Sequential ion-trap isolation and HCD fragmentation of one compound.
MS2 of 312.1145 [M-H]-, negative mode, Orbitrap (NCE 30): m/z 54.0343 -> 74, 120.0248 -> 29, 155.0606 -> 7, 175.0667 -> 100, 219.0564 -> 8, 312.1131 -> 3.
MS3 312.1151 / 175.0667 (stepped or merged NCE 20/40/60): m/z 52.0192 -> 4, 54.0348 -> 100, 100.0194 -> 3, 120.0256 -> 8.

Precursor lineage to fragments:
C17H15FN3O2-, minus C7H7NO2 gives C10H8FN2-
Formula	C17H16FN3O2
Smiles	Cn1nc(-c2ccc(F)cc2)cc1C(=O)NCCc1ccoc1
